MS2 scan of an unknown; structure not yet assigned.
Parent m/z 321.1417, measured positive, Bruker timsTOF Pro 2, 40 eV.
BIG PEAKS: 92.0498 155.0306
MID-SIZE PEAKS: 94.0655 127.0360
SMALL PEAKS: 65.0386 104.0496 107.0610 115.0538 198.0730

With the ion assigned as [M+H]+, the free molecule has mass 321.1417 - 1.0073 = 320.1344.
Taking C17H18F2N2O2 from the 45 candidates at 10 ppm (+2.5 ppm error, RDBE 9).
What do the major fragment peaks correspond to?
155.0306 C8H5F2O+, loss of C9H14N2O
127.0360 C7H5F2+, loss of C10H14N2O2
94.0655 C6H8N+, loss of C11H11F2NO2
92.0498 C6H6N+, loss of C11H13F2NO2
Cleaved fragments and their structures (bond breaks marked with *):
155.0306 *C(=O)c1cc(F)c(C)cc1F
127.0360 *c1cc(F)c(C)cc1F
94.0655 *Cc1cccnc1
92.0498 *Cc1cccnc1
Taken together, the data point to COCCN(Cc1cccnc1)C(=O)c1cc(F)c(C)cc1F (C17H18F2N2O2).
